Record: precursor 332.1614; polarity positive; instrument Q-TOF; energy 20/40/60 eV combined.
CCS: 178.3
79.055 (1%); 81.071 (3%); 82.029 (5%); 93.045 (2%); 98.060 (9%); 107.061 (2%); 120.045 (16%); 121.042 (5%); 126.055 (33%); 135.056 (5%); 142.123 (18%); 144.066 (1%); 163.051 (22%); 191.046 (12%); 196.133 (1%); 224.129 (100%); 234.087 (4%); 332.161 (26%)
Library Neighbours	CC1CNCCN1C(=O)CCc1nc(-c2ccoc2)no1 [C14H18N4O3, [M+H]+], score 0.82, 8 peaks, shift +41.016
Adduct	[M+H]+
Neutral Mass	331.1532
Formula	C17H21N3O4
Precursor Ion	C17H22N3O4+
Smiles	C1CCC2OCCN(C(=O)CCc3nc(-c4ccco4)no3)C2C1
